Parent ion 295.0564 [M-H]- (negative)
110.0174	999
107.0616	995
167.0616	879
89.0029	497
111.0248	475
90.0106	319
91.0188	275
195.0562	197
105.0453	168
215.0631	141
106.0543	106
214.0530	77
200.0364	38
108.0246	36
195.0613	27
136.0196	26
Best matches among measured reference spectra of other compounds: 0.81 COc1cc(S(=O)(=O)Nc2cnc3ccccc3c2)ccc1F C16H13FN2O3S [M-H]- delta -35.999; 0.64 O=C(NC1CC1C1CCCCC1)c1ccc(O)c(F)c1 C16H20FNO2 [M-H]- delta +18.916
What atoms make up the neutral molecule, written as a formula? C13H13FN2O3S
Elemental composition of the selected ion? C13H12FN2O3S-
Which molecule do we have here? 4-fluoro-3-methoxy-N-(6-methylpyridin-3-yl)benzene-1-sulfonamide
Candidate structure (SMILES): COc1cc(S(=O)(=O)Nc2ccc(C)nc2)ccc1F
MS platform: Bruker timsTOF Pro 2
Energy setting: 60 eV
CCS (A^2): 164.2
